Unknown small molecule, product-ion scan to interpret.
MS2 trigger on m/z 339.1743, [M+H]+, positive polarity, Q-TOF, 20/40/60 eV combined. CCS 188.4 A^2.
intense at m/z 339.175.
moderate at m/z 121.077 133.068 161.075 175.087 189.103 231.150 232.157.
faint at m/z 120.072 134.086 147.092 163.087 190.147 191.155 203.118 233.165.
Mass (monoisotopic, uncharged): 338.1664. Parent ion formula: C17H27N2O3S+. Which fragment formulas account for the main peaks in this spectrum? 232.157 C14H20N2O+; 231.150 C14H19N2O+; 203.118 C12H15N2O+; 191.155 C12H19N2+; 189.103 C11H13N2O+; 175.087 C10H11N2O+; 147.092 C9H11N2+; 121.077 C7H9N2+. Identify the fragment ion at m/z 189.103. C11H13N2O+. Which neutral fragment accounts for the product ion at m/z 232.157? C3H7O2S. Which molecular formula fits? C17H26N2O3S. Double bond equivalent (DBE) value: 6. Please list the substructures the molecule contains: amide, aniline nitrogen, benzene ring. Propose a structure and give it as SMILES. O=C(CS(=O)(=O)CCC)Nc1cccc(N2CCCCCC2)c1.
